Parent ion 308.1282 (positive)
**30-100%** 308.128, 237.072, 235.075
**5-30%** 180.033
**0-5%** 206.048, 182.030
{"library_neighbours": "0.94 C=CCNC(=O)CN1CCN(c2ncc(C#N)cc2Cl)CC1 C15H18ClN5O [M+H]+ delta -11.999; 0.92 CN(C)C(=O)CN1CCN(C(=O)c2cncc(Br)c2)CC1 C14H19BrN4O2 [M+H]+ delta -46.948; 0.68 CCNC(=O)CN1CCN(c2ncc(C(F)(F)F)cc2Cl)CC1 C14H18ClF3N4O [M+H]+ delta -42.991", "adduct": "[M+H]+", "formula": "C14H18ClN5O", "precursor_ion": "C14H19ClN5O+", "fragments": "235.075 C11H12ClN4+, 180.033 C8H7ClN3+", "smiles": "CCNC(=O)CN1CCN(c2ncc(C#N)cc2Cl)CC1", "instrument": "Bruker timsTOF Pro 2", "collision_energy": "20 eV", "ccs": "177.9"}
